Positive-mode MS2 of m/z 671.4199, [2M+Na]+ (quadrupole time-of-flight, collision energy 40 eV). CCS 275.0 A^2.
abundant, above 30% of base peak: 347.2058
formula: C16H28N4O3
